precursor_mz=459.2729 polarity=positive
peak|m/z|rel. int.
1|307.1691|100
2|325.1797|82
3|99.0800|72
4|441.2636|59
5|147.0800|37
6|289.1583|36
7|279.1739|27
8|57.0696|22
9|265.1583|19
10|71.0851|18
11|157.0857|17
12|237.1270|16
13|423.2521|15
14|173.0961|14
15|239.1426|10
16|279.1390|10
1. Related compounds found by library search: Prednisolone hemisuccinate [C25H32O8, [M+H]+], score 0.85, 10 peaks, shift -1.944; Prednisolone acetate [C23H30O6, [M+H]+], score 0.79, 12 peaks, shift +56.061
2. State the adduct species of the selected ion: [M+H]+
3. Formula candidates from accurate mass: C27H38O6 (-2.7 ppm), C23H35ClN8 (-3.7 ppm), C20H38N6O4S (-4.1 ppm), C22H41F3O4S (-4.7 ppm); 54 CHNOPSFCl formulas within 5 ppm
4. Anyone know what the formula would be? C27H38O6
5. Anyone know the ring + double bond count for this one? 9
6. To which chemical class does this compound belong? Steroids and steroid derivatives / Pregnane steroids
7. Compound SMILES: CC(C)(C)CC(=O)OCC(=O)C1(O)CCC2C3CCC4=CC(=O)C=CC4(C)C3C(O)CC21C
8. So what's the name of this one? prednisolone tebutate
9. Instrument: Orbitrap ID-X
10. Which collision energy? NCE 15%
